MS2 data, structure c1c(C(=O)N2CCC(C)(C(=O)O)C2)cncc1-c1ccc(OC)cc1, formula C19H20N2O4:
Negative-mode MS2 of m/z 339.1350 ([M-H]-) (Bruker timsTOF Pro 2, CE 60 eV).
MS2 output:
117.0339 / 2
141.0339 / 49
142.0413 / 86
168.0448 / 22
169.0527 / 100
184.0738 / 7
CCS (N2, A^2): 201.7
